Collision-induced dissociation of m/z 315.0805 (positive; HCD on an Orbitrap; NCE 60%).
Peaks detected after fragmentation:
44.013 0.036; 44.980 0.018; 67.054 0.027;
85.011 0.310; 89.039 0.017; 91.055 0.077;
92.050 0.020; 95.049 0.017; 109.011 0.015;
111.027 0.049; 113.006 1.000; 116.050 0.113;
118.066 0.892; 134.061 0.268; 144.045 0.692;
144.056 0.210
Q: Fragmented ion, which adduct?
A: [M+H]+
Q: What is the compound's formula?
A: C16H14N2O3S
Q: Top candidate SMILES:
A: O=C(O)CC(NC(=O)c1ccc2cc[nH]c2c1)c1cccs1
